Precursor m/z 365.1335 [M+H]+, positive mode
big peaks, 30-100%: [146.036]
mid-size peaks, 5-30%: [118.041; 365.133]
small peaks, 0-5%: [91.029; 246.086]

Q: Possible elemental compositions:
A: C16H15F3N6O (+0.8 ppm), C16H20F4N2OS (+8.2 ppm), C12H20N4O9 (+8.8 ppm); 114 CHNOPSFCl formulas within 10 ppm
Q: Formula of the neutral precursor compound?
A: C16H15F3N6O
Q: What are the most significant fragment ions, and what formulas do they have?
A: 146.036 C7H4N3O+; 118.041 C6H4N3+
Q: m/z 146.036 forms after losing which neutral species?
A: C9H12F3N3
Q: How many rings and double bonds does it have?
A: 11
Q: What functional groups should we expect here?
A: amide; piperidine; pyrazole; pyrimidine; trifluoromethyl
Q: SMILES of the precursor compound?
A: O=C(c1cnn2cccnc12)N1CCCC(c2cc(C(F)(F)F)[nH]n2)C1
Q: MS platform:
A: Bruker timsTOF Pro 2
Q: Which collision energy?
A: 20/40/60 eV combined
Q: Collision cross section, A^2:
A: 178.7
